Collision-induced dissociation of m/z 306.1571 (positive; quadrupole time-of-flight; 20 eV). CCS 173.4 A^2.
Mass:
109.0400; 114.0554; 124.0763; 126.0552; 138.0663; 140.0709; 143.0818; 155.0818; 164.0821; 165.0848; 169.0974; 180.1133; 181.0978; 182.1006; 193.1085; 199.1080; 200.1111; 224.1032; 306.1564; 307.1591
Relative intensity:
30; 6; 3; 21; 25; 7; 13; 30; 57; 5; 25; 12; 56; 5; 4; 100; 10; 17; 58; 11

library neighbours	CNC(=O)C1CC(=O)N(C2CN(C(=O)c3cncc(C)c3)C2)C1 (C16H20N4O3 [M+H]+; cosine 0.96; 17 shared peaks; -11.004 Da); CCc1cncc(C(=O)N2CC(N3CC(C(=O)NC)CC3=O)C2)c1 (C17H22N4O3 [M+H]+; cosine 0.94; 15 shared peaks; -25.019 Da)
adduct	[M+H]+
formula	C14H19N5O3
smiles	CNC(=O)C1CC(=O)N(C2CN(C(=O)c3ccnn3C)C2)C1
